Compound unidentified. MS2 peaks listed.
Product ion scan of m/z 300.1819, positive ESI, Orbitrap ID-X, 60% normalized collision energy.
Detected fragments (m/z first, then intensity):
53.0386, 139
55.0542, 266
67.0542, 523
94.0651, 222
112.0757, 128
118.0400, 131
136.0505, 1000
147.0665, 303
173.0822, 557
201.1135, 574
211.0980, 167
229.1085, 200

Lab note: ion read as [M+H]+, so M = 300.1819 - 1.0073 = 299.1746 Da.
With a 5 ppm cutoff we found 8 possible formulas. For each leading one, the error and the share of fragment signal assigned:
C16H21N5O 0.0 ppm, 100%
C16H29NS2 +1.6 ppm, 32%
C13H22FN5O2 -3.8 ppm, 54%
C11H21F4N5 +4.4 ppm, 26%
C15H25NO5 +4.5 ppm, 30%
The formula C16H21N5O best accounts for the observed fragments, at 0.0 ppm and RDBE 9.
What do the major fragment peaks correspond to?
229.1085 C12H13N4O+, loss of C4H9N
211.0980 C12H11N4+, loss of C4H11NO
201.1135 C11H13N4+, loss of C5H9NO
173.0822 C9H9N4+, loss of C7H13NO
147.0665 C7H7N4+, loss of C9H15NO
94.0651 C6H8N+, loss of C10H14N4O
67.0542 C5H7+, loss of C11H15N5O
55.0542 C4H7+, loss of C12H15N5O
53.0386 C4H5+, loss of C12H17N5O
Each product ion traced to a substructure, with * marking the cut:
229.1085 *C(=O)C1CCCN(c2ncnc3[nH]ccc23)C1
201.1135 *C1CCCN(c2ncnc3[nH]ccc23)C1
55.0542 *CC1CC1
53.0386 *CC1CC1
The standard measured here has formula C16H21N5O and structure O=C(NCC1CC1)C1CCCN(c2ncnc3[nH]ccc23)C1.
